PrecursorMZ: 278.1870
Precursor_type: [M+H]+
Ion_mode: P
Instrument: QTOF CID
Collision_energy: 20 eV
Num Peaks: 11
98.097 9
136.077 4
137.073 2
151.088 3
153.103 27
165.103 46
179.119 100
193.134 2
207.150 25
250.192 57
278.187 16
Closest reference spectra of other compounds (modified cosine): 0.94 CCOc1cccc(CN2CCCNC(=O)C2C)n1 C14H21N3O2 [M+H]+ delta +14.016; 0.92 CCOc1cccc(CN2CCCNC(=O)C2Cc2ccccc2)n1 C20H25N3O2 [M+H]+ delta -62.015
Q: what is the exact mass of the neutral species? 277.1790
Chemical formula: C15H23N3O2
What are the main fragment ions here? 250.192 C14H24N3O+, 207.150 C12H19N2O+, 179.119 C10H15N2O+, 165.103 C9H13N2O+, 153.103 C8H13N2O+
Double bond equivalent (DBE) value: 6
Present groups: lactam, tertiary amine, pyridine
Q: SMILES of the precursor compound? O(CC)c1cccc(CN2CCCNC(=O)C2CC)n1
